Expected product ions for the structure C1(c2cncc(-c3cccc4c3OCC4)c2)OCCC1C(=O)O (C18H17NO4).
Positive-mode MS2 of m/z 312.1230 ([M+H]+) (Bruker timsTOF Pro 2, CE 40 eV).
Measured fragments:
198.092 109 = C13H12NO+
211.100 189 = C14H13NO+
212.107 131 = C14H14NO+
224.108 161 = C15H14NO+
226.087 186 = C14H12NO2+
266.118 177 = C17H16NO2+
268.097 122 = C16H14NO3+
312.124 999 = C18H18NO4+
CCS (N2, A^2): 175.6
